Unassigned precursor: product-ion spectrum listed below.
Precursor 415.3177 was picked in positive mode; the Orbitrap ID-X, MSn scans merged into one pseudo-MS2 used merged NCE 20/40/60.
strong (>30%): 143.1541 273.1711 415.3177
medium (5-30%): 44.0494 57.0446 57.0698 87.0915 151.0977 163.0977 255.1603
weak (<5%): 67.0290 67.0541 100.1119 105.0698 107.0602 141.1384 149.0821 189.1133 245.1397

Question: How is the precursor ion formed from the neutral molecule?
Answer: [M+H]+
Question: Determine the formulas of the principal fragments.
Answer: 273.1711 C15H21N4O+; 255.1603 C15H19N4+; 143.1541 C8H19N2+
Question: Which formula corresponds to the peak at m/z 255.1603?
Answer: C15H19N4+
Question: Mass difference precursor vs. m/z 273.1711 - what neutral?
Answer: C8H18N2
Question: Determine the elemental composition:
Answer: C23H38N6O
Question: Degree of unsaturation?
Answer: 8
Question: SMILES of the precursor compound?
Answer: CC(C)CN1CCN(C(=O)CCC2CCN(c3cc(NC4CC4)ncn3)CC2)CC1
